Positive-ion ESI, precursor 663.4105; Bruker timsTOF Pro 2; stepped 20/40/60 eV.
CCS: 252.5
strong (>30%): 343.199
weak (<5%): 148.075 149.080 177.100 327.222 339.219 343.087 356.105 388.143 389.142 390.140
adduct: [2M+Na]+
neutral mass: 320.2100
formula: C18H28N2O3
fragments: 343.199 C18H28N2NaO3+
name: N-[2-(4-hydroxyoxan-4-yl)-2-methylpropyl]-4,5,6,7-tetrahydro-1H-indole-2-carboxamide
smiles: CC(C)(CNC(=O)c1cc2c([nH]1)CCCC2)C1(O)CCOCC1
